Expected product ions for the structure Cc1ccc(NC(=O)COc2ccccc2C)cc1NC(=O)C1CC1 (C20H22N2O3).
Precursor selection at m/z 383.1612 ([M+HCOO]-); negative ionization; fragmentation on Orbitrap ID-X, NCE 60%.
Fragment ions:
Peak m/z|I(rel)|label
44.9976|83|
107.0497|999|C7H7O-
161.0715|70|C9H9N2O-
189.1029|20|C11H13N2O-
190.0869|58|
211.0873|51|C13H11N2O-
211.1236|81|C14H15N2-
229.0981|30|C13H13N2O2-
279.1503|188|C18H19N2O-
